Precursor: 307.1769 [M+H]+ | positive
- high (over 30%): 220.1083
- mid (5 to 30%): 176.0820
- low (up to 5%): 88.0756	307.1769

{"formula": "C15H22N4O3", "fragments": "220.1083 C11H14N3O2+; 176.0820 C9H10N3O+; 88.0756 C4H10NO+", "smiles": "C1C(CO)CN1C(=O)Nc1ccc(N2CCOCC2)nc1C", "instrument": "Orbitrap ID-X", "collision_energy": "30% (normalized)"}
